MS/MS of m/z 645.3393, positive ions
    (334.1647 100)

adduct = [2M+Na]+
formula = C17H21N5O
fragments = 334.1647 C17H21N5NaO+
instrument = Bruker timsTOF Pro 2
collision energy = stepped 20/40/60 eV
ccs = 270.4
